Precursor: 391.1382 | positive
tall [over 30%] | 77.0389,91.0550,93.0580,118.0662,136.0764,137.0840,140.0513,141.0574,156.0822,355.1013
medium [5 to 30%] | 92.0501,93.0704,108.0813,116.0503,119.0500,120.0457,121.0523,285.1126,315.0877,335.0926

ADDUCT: [M+H]+
CANDIDATE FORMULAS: C14H29ClFN2O3PS (0.0 ppm), C14H23N4O7P (+1.3 ppm), C19H17F3N4O2 (+1.4 ppm), C16H21F3N4O2S (-7.2 ppm), C25H15FN4 (+7.3 ppm); 144 CHNOPSFCl formulas within 10 ppm
FORMULA: C19H17F3N4O2
RDBE: 12
SMILES: CC(C)c1cc(C(=O)Nc2cnn(-c3ccccc3)c2C(F)(F)F)cc(O)n1
INSTRUMENT: Bruker timsTOF Pro 2
COLLISION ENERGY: 60 eV
CCS: 197.7
